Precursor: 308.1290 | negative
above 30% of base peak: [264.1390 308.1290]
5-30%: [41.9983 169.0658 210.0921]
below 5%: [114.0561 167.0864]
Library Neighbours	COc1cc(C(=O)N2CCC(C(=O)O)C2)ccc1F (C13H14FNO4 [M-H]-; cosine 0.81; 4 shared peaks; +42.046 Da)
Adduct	[M-H]-
Candidate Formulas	C17H21F2NS (0.0 ppm), C19H19NO3 (-0.7 ppm), C10H21FN5O3P (-1.1 ppm), C14H19F4NO2 (+3.5 ppm); 18 CHNOPSFCl formulas within 5 ppm
Formula	C19H19NO3
Fragments	264.1390 C18H18NO-; 210.0921 C14H12NO-; 167.0864 C13H11-; 114.0561 C5H8NO2-; 41.9983 CNO-
Diagnostic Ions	41.9983 = cyanate
Smiles	O=C(O)C1CCN(C(=O)C2CC2c2ccc3ccccc3c2)C1
Instrument	Orbitrap ID-X, MSn scans merged into one pseudo-MS2
Collision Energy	stepped or merged NCE 20/30/40/60
